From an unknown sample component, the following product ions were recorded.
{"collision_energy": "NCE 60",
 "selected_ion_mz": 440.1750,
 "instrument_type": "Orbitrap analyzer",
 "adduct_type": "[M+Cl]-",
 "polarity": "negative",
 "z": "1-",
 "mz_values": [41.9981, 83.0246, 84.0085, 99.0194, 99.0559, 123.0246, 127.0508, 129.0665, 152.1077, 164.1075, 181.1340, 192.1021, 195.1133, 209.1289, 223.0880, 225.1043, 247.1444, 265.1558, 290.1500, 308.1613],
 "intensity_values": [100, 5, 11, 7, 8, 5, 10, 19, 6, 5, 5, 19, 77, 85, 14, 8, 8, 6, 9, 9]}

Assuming [M+Cl]-, subtracting the adduct gives 440.1750 - 34.9694 = 405.2056 Da for the neutral.
Within 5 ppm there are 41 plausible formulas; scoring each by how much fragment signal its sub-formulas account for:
C14H25F2N9O3 +1.9 ppm, 100%
C21H28FN3O4 -1.9 ppm, 100%
C14H28FN9O2S -3.6 ppm, 100%
The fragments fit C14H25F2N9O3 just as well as C21H28FN3O4, but the true formula is C21H28FN3O4 (-1.9 ppm, RDBE 9).
Fragment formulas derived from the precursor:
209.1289 C11H17N2O2-, loss of C10H11ClFNO2
195.1133 C10H15N2O2-, loss of C11H13ClFNO2
192.1021 C11H14NO2-, loss of C10H14ClFN2O2
129.0665 C5H9N2O2-, loss of C16H19ClFNO2
41.9981 CNO-, loss of C20H28ClFN2O3; cyanate
Substructures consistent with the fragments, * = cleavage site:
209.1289 *CN1C(=O)NC2(CC(C)CC(C)C2)C1=O
195.1133 *N1C(=O)NC2(CC(C)CC(C)C2)C1=O
192.1021 *CC(=O)NC(C)C(O)c1ccc(*)cc1
Note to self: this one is N1C(=O)N(CC(=O)NC(C)C(O)c2ccc(F)cc2)C(=O)C12CC(C)CC(C)C2, C21H28FN3O4.
